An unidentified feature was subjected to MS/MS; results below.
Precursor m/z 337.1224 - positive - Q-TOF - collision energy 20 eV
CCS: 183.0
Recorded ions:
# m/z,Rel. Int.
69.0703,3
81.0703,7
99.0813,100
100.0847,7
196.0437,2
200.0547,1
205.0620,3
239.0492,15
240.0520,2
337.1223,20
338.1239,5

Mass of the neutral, [M+H]+ basis: 337.1224 - 1.0073 = 336.1151 Da
79 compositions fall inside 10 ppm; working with C16H20N2O4S (+2.2 ppm; RDBE 8).
Assigned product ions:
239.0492 C10H11N2O3S+, loss of C6H10O
99.0813 C6H11O+, loss of C10H10N2O3S
81.0703 C6H9+, loss of C10H12N2O4S
Portions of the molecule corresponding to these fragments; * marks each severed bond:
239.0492 *Sc1nnc(-c2cc(OC)cc(OC)c2)o1
99.0813 *CC1CCOCC1
The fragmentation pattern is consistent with COc1cc(OC)cc(-c2nnc(SCC3CCOCC3)o2)c1, formula C16H20N2O4S.
